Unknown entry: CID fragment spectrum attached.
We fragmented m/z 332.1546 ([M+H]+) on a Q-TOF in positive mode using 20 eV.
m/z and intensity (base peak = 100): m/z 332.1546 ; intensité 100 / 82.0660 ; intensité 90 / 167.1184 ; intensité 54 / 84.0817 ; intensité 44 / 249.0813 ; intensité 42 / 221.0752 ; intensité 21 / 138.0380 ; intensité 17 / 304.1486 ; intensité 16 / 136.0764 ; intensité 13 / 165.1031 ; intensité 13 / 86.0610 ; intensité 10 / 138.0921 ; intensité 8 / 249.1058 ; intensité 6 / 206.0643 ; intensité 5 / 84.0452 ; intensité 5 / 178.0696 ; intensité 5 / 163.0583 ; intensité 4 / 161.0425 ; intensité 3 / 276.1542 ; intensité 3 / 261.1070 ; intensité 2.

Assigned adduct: [M+H]+. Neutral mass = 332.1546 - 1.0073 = 331.1473 Da.
Only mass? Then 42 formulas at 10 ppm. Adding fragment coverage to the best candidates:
C16H21N5OS +1.9 ppm, 100%
C15H23ClFN3O2 +3.1 ppm, 90%
C13H19F2N5O3 +5.2 ppm, 90%
Preferred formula C16H21N5OS -- +1.9 ppm, RDBE 9, strongest fragment support.
Fragment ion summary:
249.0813 C11H13N4OS+, loss of C5H9N
138.0380 C7H8NS+, loss of C9H14N4O
86.0610 C4H8NO+, loss of C12H14N4S
84.0817 C5H10N+, loss of C11H12N4OS; tetrahydropyridinium (piperidine type)
82.0660 C5H8N+, loss of C11H14N4OS
Final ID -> Cc1c(C(=O)N2CCc3sccc3C2)nnn1C1CCNCC1 | C16H21N5OS
